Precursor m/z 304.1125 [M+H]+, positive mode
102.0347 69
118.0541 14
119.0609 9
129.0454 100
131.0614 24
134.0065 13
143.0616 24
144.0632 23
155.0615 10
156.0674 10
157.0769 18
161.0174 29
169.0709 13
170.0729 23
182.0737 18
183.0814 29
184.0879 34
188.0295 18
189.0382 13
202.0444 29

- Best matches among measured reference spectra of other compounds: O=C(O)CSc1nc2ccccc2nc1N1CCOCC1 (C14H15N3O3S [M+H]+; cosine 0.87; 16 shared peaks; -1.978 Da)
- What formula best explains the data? C15H17N3O2S
- State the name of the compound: 2-{[3-(piperidin-1-yl)quinoxalin-2-yl]sulfanyl}acetic acid
- Give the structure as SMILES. O=C(O)CSc1nc2ccccc2nc1N1CCCCC1
- Instrument: Bruker timsTOF Pro 2
- Which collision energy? 60 eV
- Collision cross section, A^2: 167.9
